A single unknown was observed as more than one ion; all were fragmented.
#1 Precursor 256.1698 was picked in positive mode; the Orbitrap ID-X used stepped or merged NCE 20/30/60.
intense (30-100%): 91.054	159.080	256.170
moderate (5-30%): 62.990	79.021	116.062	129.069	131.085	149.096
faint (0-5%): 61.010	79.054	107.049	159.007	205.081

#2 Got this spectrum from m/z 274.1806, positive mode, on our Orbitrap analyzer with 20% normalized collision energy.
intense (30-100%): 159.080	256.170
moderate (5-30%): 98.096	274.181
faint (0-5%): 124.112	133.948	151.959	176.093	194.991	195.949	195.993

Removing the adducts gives 273.1731 from 256.1698 as [M+H-H2O]+; 273.1733 from 274.1806 as [M+H]+.
So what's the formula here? C17H23NO2
Peak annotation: from the [M+H-H2O]+ precursor, 159.080 C11H11O+; 131.085 C10H11+; 129.069 C10H9+; 116.062 C9H8+; 91.054 C7H7+
Putative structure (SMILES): CC1(O)CCCN(C(=O)c2ccc3c(c2)CCCC3)C1
